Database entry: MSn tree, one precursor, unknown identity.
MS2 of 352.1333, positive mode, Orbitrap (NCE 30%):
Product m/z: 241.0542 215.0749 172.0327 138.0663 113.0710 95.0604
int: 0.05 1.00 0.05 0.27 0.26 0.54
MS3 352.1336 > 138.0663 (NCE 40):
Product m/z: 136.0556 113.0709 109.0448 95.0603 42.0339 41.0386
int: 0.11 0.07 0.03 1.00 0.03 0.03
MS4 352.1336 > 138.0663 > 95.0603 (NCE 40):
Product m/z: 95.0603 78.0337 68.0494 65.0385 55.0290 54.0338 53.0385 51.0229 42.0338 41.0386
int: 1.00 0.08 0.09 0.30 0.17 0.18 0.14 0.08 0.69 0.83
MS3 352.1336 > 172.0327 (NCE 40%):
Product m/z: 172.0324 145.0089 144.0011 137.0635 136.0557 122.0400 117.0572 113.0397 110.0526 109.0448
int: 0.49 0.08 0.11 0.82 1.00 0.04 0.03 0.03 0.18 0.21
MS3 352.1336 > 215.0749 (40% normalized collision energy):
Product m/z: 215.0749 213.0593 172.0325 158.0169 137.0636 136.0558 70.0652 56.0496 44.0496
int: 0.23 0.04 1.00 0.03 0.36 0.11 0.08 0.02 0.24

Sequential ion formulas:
C16H20ClFN5O+ -(C10H12ClFN2)-> C6H8N3O+ -(CHNO)-> C5H7N2+
C16H20ClFN5O+ -(C8H12N4O)-> C8H8ClFN+
C16H20ClFN5O+ -(C6H7N3O)-> C10H13ClFN2+
{"adduct": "[M+H]+", "formula": "C16H19ClFN5O", "smiles": "Cc1cc(CNC(=O)N2CCN(c3ccc(F)cc3Cl)CC2)n[nH]1"}
